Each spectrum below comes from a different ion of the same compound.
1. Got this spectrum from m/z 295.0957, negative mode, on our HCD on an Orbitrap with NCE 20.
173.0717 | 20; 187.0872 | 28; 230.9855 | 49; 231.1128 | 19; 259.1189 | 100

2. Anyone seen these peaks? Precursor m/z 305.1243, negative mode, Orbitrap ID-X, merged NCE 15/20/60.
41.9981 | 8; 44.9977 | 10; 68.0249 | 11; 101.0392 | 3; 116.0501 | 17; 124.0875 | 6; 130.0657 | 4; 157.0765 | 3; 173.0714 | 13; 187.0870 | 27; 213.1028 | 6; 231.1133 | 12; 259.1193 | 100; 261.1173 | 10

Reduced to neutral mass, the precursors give 260.1263 from 295.0957 as [M+Cl]-; 260.1261 from 305.1243 as [M+HCOO]-.
Q: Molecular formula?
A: C13H16N4O2
Q: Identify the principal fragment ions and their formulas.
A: from the [M+HCOO]- precursor, 259.1193 C13H15N4O2-; 68.0249 C2H2N3-; 41.9981 CNO-
Q: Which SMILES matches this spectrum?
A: CC(O)CNC(=O)Cn1cc(-c2ccccc2)nn1
